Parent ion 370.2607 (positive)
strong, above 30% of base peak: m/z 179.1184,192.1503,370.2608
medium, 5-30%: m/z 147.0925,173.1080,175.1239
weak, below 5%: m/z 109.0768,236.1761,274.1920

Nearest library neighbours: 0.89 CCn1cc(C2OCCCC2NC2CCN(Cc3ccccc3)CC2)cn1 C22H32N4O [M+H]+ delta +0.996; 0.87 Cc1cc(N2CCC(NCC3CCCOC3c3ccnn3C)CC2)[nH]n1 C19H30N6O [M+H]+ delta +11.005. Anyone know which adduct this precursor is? [M+H]+. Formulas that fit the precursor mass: C21H31N5O (+1.5 ppm), C21H39NS2 (+2.8 ppm), C18H35N5OS (-7.6 ppm), C13H32FN7O4 (+9.3 ppm); 19 CHNOPSFCl formulas within 10 ppm. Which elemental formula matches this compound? C21H31N5O. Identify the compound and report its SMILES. CCn1cc(C2OCCCC2NC2CCN(Cc3ccncc3)CC2)cn1. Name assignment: N-[(2R,3S)-2-(1-ethyl-1H-pyrazol-4-yl)oxan-3-yl]-1-[(pyridin-4-yl)methyl]piperidin-4-amine. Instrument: Bruker timsTOF Pro 2. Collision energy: 20 eV. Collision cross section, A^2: 187.8.
